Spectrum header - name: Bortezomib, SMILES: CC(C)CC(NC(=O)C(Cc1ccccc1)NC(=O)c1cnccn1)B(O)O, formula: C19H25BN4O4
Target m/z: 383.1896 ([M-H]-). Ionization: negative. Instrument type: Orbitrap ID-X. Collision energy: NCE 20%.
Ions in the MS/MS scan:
42.999|4.9
223.074|3.0
257.146|5.0
322.123|29.6
365.178|100.0
